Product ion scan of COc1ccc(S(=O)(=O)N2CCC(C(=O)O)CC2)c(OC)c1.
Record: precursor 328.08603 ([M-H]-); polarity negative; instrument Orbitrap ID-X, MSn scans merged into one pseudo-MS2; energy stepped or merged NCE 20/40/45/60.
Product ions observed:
328.08587 100
123.00883 32
284.09587 29
216.03346 20
63.96225 16
64.96998 16
201.02238 14
121.02954 12
